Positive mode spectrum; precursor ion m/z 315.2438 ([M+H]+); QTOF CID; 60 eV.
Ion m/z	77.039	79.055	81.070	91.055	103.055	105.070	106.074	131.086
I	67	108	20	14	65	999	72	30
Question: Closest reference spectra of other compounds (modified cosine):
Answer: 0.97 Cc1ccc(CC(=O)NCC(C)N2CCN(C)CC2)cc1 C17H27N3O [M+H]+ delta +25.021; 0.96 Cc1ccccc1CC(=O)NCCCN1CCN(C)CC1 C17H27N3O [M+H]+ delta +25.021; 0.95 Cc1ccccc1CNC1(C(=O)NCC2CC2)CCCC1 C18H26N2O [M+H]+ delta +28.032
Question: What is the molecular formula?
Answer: C20H30N2O
Question: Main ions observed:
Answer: 131.086 C10H11+; 105.070 C8H9+; 103.055 C8H7+; 79.055 C6H7+; 77.039 C6H5+
Question: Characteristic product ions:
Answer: 77.039 = phenyl
Question: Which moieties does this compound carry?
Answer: amide, primary amine, benzene ring, pyrrolidine
Question: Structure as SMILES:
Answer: Cc1cccc(C2(C(=O)N3CCC(C)(CN)C3)CCCCC2)c1
